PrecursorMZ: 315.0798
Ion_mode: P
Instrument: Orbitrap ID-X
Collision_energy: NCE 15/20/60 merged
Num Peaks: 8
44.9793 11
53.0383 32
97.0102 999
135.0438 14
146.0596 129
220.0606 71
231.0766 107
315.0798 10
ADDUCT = [M+H]+
FORMULA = C16H14N2O3S
SMILES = COc1ccc(-c2cnc(C(=O)NCc3cccs3)o2)cc1
